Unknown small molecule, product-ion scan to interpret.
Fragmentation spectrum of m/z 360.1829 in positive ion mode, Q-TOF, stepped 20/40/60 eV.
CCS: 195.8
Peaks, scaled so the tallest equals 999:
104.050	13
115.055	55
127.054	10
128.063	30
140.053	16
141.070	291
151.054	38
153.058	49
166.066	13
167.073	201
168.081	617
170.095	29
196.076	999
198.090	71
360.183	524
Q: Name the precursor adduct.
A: [M+H]+
Q: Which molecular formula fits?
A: C21H21N5O
Q: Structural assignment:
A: Cc1nc(-c2ccccc2)ccc1C(=O)N1CCN(c2ncccn2)CC1
Q: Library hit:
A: 2-[4-(2-methyl-6-phenylpyridine-3-carbonyl)piperazin-1-yl]pyrimidine
